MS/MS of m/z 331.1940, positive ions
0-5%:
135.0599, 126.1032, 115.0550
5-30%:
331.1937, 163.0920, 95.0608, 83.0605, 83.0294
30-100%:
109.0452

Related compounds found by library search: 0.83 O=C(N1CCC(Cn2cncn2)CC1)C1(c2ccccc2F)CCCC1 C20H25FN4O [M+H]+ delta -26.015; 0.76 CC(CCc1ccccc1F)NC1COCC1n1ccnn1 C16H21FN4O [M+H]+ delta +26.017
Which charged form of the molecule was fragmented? [M+H]+
Give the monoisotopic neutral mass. 330.1856
What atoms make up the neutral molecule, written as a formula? C18H23FN4O
State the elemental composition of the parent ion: C18H24FN4O+
Write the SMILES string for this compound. N(C(=O)N(C)Cc1cnn(C)c1)C(c1ccc(F)cc1)C1CCC1
Instrument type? Bruker timsTOF Pro 2
CE: 20/40/60 eV combined
CCS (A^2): 177.9
